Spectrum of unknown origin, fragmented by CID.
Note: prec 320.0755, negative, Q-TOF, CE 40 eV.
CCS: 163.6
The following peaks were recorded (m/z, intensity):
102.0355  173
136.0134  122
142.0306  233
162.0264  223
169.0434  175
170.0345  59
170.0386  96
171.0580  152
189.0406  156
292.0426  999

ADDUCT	[M-H]-
NEUTRAL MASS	321.0837
PRECURSOR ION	C14H9F3N5O-
FRAGMENTS	292.0426 C12H5F3N5O-; 142.0306 C9H4NO-; 102.0355 C7H4N-
FORMULA	C14H10F3N5O
RDBE	11
NAME	3-[3-(trifluoromethyl)-5H,6H,7H,8H-[1,2,4]triazolo[4,3-a]pyrazine-7-carbonyl]benzonitrile
SMILES	N#Cc1cccc(C(=O)N2CCn3c(nnc3C(F)(F)F)C2)c1
